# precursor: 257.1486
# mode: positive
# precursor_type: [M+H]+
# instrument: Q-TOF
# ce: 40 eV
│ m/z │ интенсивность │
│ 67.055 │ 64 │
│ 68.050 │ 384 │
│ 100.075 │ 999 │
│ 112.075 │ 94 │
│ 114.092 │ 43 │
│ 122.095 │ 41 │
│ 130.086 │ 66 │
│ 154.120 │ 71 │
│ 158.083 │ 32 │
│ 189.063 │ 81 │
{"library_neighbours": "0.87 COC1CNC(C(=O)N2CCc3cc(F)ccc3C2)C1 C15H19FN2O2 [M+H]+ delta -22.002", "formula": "C12H20N2O4", "smiles": "COC1CC(C(N)=O)N(C(=O)COCC2CC2)C1"}
